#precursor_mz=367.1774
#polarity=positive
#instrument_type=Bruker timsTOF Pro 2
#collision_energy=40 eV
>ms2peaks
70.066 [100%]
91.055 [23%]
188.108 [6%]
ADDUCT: [M+H]+
CANDIDATE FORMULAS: C13H22N10OS (+0.7 ppm), C20H22N4O3 (+2.5 ppm), C12H26F4N4O2S (-3.1 ppm), C25H22N2O (-8.4 ppm); 64 CHNOPSFCl formulas within 10 ppm
FORMULA: C20H22N4O3
FRAGMENTS: 188.108 C12H14NO+, 91.055 C7H7+, 70.066 C4H8N+
DIAGNOSTIC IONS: 91.055 = benzyl/tropylium, 70.066 = pyrrolinium (proline/pyrrolidine immonium)
SMILES: NC(=O)Nc1cccc(NC(=O)C2CCCN2C(=O)Cc2ccccc2)c1
